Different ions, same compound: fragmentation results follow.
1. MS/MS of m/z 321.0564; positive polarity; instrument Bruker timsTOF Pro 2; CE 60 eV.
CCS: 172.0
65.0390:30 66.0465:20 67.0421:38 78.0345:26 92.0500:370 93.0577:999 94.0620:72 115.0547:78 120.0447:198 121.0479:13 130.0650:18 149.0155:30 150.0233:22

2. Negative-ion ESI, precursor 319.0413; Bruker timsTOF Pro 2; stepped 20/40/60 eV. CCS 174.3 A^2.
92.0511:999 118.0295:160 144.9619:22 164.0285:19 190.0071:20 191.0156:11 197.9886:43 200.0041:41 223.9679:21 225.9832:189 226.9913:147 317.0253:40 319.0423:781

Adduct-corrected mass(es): 320.0491 from 321.0564 as [M+H]+; 320.0486 from 319.0413 as [M-H]-.
Provide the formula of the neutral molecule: C16H14Cl2N2O. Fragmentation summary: from the [M-H]- precursor, 226.9913 C10H7Cl2NO-, 225.9832 C10H6Cl2NO-, 197.9886 C9H6Cl2N-, 118.0295 C7H4NO-, 92.0511 C6H6N-. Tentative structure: O=C(Cc1cccnc1)NC1(c2ccc(Cl)c(Cl)c2)CC1.
